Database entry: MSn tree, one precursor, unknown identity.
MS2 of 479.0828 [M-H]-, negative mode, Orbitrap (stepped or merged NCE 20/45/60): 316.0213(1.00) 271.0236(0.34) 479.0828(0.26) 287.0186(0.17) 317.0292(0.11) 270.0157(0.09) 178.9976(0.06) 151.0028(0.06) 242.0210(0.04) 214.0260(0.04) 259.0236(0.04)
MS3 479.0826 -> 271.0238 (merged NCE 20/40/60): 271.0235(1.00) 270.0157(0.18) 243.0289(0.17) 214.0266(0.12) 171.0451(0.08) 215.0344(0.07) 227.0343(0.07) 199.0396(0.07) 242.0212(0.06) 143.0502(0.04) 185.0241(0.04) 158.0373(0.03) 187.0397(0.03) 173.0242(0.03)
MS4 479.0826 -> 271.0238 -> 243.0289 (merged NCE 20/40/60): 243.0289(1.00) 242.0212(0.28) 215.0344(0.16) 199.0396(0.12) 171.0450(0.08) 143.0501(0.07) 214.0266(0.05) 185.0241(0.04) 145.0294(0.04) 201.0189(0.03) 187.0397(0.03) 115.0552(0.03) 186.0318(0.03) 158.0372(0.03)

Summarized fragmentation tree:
C21H19O13- -(C7H12O7)-> C14H7O6- -(CO)-> C13H7O5-
What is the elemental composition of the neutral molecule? C21H20O13
Superclass/class: Flavonoid glycosides
NP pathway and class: Shikimates and Phenylpropanoids; Flavonoids; Flavonols
Putative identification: myricetin-3-O-hexoside
Any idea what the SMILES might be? O=c1c(OC2OC(CO)C(O)C(O)C2O)c(-c2cc(O)c(O)c(O)c2)oc2cc(O)cc(O)c12
Anyone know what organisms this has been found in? Betula pubescens, Betula pendula, Vitis vinifera, Trifolium repens and 57 more
